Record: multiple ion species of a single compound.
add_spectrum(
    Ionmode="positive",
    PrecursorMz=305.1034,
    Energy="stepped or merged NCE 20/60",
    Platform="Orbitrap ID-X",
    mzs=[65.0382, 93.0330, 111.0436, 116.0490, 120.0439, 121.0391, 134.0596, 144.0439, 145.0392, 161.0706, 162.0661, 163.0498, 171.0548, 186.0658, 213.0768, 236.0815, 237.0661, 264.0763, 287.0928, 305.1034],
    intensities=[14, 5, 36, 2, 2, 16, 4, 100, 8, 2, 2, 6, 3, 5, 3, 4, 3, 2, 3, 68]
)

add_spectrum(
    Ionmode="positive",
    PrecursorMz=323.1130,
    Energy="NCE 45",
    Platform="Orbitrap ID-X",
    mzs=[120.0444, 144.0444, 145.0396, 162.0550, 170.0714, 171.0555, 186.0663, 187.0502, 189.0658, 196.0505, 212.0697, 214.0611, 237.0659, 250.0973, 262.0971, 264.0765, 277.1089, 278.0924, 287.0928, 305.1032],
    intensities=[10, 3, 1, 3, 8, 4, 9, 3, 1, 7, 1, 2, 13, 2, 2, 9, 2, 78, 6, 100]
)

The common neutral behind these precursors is 322.1067 from 305.1034 as [M+H-H2O]+; 322.1057 from 323.1130 as [M+H]+.
{"formula": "C17H14N4O3", "fragments": "from the [M+H]+ precursor, 305.1032 C17H13N4O2+, 196.0505 C11H6N3O+, 186.0663 C10H8N3O+, 170.0714 C10H8N3+, 120.0444 C7H6NO+", "smiles": "O=C(O)c1ccccc1Nc1ccnc(Nc2cccc(O)c2)n1", "name": "4-anilinopyrimidine 8c"}
